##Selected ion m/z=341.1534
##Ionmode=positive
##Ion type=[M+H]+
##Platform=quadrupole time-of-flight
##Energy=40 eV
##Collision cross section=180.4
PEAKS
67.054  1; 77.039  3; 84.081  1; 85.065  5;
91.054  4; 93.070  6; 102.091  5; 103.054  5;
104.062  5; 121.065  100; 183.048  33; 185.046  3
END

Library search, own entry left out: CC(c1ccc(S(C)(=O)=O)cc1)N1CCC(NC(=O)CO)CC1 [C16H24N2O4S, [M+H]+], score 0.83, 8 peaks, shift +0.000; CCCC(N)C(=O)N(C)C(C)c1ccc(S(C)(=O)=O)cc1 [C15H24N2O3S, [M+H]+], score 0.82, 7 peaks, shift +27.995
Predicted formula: C16H24N2O4S
Fragment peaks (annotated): 183.048 C9H11O2S+, 102.091 C5H12NO+, 85.065 C5H9O+
Precursor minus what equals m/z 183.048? C7H14N2O2
Notes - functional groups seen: sulfone, urea, benzene ring
Identify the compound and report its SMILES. CC(c1ccc(S(C)(=O)=O)cc1)N(C)C(=O)NCC1CCCO1
